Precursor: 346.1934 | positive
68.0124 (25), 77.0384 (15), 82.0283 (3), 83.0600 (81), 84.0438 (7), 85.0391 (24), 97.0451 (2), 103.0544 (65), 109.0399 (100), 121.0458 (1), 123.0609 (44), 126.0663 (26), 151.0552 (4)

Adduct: [M+H]+
Candidate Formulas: C19H24FN3O2 (+2.5 ppm), C17H32NO2PS (-8.7 ppm), C13H29ClFN3O4 (+8.9 ppm); 39 CHNOPSFCl formulas within 10 ppm
Formula: C19H24FN3O2
Rdbe: 9
Smiles: CCC(CC)n1ncc(C(=O)NC2c3cccc(F)c3OC2C)c1C
Name: N-(7-fluoro-2-methyl-2,3-dihydro-1-benzofuran-3-yl)-5-methyl-1-(pentan-3-yl)-1H-pyrazole-4-carboxamide
Instrument: Bruker timsTOF Pro 2
Collision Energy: 60 eV
Ccs: 191.2
